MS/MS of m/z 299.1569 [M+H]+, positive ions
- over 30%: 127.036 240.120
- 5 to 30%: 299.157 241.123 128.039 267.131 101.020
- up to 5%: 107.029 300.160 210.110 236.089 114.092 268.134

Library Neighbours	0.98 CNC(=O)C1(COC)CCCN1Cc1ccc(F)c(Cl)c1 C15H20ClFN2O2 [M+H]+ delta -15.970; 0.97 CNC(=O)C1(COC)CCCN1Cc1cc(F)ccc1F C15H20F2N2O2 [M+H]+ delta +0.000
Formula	C15H20F2N2O2
Fragments	267.131 C14H17F2N2O+, 240.120 C13H16F2NO+, 127.036 C7H5F2+
Neutral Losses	CH4O (methanol) to 267.131
Smiles	Fc1ccc(CN2CCCC2(COC)C(=O)NC)cc1F
Name	1-[(3,4-difluorophenyl)methyl]-2-(methoxymethyl)-N-methylpyrrolidine-2-carboxamide
Instrument	Bruker timsTOF Pro 2
Collision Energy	20/40/60 eV combined
Ccs	166.2
